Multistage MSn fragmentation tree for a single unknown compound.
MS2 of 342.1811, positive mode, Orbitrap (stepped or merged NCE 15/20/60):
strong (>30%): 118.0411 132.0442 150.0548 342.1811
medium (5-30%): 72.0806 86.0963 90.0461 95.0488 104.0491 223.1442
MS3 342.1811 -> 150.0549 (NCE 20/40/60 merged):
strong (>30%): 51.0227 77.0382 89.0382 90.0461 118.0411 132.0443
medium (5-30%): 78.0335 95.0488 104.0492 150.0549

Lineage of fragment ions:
C19H24N3O3+ -(C11H16N2O)-> C8H8NO2+
{"adduct": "[M+H]+", "formula": "C19H23N3O3", "name": "Nexturastat A", "smiles": "c1(NC(=O)N(CCCC)Cc2ccc(C(=O)NO)cc2)ccccc1"}
